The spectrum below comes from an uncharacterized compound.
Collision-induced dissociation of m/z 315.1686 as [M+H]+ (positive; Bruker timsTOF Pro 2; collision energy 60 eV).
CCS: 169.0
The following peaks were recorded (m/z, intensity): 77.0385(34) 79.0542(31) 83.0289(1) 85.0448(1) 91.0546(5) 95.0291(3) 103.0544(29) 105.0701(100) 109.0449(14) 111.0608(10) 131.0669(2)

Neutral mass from [M+H]+: 315.1686 - 1.0073 = 314.1613 Da.
Formula: C16H21F3N2O, +2.3 ppm, RDBE 6 (one of 32 candidates at 10 ppm).
Annotated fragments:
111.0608 C7H8F+, loss of C9H14F2N2O
109.0449 C7H6F+, loss of C9H16F2N2O
105.0701 C8H9+, loss of C8H13F3N2O
103.0544 C8H7+, loss of C8H15F3N2O
91.0546 C7H7+, loss of C9H15F3N2O; benzyl/tropylium
79.0542 C6H7+, loss of C10H15F3N2O
77.0385 C6H5+, loss of C10H17F3N2O; phenyl
Fragment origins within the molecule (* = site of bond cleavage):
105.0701 *CCc1ccccc1
103.0544 *CCc1ccccc1
91.0546 *Cc1ccccc1
79.0542 *c1ccccc1
The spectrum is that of 1-(2-phenylethyl)-3-[3-(trifluoromethyl)cyclohexyl]urea, C16H21F3N2O, SMILES O=C(NCCc1ccccc1)NC1CCCC(C(F)(F)F)C1.
